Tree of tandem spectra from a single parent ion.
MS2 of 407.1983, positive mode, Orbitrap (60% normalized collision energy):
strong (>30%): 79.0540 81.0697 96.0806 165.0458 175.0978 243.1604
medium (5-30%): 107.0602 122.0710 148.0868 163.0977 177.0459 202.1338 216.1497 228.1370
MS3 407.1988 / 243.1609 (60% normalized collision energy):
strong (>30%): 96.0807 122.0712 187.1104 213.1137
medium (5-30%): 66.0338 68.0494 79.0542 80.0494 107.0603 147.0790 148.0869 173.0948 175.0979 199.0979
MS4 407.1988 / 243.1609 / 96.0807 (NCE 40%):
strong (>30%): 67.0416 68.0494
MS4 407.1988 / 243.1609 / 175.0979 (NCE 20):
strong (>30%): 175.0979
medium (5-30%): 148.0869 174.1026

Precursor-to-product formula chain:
C22H24FN6O+, minus C8H5FN2O gives C14H19N4+, minus C8H9N3 gives C6H10N+
C22H24FN6O+, minus C8H5FN2O gives C14H19N4+, minus C5H8 gives C9H11N4+
adduct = [M+H]+
formula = C22H23FN6O
smiles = Cc1cc(N2CCC(Cn3cnc4cc(F)ccc4c3=O)CC2)n2nc(C)cc2n1
